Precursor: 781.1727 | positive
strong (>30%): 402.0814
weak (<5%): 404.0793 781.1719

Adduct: [2M+Na]+
Formula: C18H21NO4S2
Fragments: 402.0814 C18H21NNaO4S2+
Instrument: Bruker timsTOF Pro 2
Collision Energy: 20 eV
Ccs: 268.1
